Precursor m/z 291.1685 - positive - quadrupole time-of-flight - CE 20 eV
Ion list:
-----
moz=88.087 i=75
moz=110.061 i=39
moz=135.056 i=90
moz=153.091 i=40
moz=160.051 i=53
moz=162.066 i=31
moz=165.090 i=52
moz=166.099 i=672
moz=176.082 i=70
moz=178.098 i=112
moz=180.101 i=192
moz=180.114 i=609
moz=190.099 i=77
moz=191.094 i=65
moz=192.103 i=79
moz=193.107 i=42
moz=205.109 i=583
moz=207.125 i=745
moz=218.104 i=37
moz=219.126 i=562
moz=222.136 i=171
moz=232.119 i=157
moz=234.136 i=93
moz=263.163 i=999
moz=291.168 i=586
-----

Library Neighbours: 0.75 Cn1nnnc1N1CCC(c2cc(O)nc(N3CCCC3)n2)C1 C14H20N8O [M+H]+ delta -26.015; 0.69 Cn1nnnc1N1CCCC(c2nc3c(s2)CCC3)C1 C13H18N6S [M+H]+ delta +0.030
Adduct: [M+H]+
Neutral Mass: 290.1604
Formula: C12H18N8O
Fragments: 207.125 C10H15N4O+, 205.109 C10H13N4O+, 192.103 C9H12N4O+, 190.099 C10H12N3O+, 180.114 C9H14N3O+, 178.098 C9H12N3O+, 166.099 C8H12N3O+, 135.056 C7H7N2O+
Smiles: CN(C)c1nc(O)cc(C2CCN(c3nnnn3C)C2)n1
